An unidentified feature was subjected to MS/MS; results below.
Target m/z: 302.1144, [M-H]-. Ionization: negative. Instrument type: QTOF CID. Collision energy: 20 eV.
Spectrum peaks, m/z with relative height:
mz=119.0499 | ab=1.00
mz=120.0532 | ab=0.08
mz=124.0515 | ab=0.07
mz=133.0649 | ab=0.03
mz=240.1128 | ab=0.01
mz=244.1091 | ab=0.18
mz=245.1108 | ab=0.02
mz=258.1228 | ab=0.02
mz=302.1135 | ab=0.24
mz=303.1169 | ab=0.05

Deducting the [M-H]- adduct from the precursor gives 302.1144 + 1.0073 = 303.1217 Da.
Tolerance 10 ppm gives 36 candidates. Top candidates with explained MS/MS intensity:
C15H17N3O4 -0.8 ppm, 95%
C10H18ClN7O2 +2.1 ppm, 95%
C9H18N7O3P +2.6 ppm, 95%
Explained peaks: C15H17N3O4 ties C10H18ClN7O2. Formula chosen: C15H17N3O4 (-0.8 ppm, RDBE 9).
Observed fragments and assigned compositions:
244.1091 C13H14N3O2-, loss of C2H2O2
124.0515 C5H6N3O-, loss of C10H10O3
119.0499 C8H7O-, loss of C7H9N3O3
Hence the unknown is CC(NC(=O)c1cn(C)cn1)c1ccc(OCC(=O)O)cc1, corresponding to C15H17N3O4.
